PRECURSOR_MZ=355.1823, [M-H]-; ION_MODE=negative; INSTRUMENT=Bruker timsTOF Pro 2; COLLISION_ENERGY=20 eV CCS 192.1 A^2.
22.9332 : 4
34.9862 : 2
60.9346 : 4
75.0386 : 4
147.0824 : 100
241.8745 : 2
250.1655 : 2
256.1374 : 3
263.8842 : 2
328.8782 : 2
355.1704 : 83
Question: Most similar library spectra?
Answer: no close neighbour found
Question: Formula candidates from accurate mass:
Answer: C21H25FN2O2 (-1.2 ppm), C18H26F2N2O3 (-4.4 ppm), C14H30F2N4S2 (+4.4 ppm), C13H24N8O4 (-6.9 ppm), C15H32O7S (+7.6 ppm); 45 CHNOPSFCl formulas within 10 ppm
Question: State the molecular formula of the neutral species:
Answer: C21H25FN2O2
Question: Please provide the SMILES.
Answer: CN(C)CC(NC(=O)C1CCCc2c(O)cccc21)c1ccc(F)cc1
Question: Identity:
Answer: N-[2-(dimethylamino)-1-(4-fluorophenyl)ethyl]-5-hydroxy-1,2,3,4-tetrahydronaphthalene-1-carboxamide
